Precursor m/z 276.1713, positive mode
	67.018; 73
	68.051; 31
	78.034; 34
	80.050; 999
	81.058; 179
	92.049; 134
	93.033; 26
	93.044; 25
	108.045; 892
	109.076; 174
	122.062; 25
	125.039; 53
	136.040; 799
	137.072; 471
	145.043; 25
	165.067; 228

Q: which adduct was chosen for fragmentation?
[M+H]+
Formula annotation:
C15H21N3O2
Major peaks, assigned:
165.067 C8H9N2O2+; 137.072 C7H9N2O+; 136.040 C7H6NO2+; 108.045 C6H6NO+; 80.050 C5H6N+
What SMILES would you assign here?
C=CC1CCN(C(=O)c2c(C)c(C)nn(C)c2=O)CC1
MS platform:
Bruker timsTOF Pro 2
Which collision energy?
60 eV
Collision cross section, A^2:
162.8
